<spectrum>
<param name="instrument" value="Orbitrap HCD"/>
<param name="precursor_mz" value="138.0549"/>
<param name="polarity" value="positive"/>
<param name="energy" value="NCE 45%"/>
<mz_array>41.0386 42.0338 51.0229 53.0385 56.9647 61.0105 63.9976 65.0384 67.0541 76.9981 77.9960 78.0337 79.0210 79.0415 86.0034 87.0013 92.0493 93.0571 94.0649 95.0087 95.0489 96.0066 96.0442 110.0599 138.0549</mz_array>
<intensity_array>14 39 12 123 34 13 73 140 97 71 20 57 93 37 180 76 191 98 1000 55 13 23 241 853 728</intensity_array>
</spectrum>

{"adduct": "[M]+", "formula": "C7H8NO2+", "name": "Trigonelline", "smiles": "C[n+]1cccc(C(=O)O)c1", "reported_from": "Coffea arabica, Schumanniophyton magnificum, Pisum sativum, Trigonella foenum-graecum and 33 more"}
